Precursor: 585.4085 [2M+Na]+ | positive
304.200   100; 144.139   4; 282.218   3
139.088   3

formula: C15H27N3O2
smiles: C1CN(C(=O)NC2CC3(C2)CC3N)CCC1CCOC
instrument: Bruker timsTOF Pro 2
collision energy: 40 eV
ccs: 244.3
